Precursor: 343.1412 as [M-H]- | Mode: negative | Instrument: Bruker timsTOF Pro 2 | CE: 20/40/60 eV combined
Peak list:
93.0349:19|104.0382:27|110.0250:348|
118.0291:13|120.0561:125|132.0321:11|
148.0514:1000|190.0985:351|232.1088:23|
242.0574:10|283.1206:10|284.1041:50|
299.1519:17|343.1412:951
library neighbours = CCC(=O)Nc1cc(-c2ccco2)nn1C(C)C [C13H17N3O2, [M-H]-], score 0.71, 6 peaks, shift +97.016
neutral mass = 344.1485
formula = C17H20N4O4
fragments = 190.0985 C10H12N3O-, 148.0514 C7H6N3O-, 110.0250 C5H4NO2-
smiles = CC(C)n1nc(-c2ccco2)cc1NC(=O)CC1CC(=O)NC(=O)C1
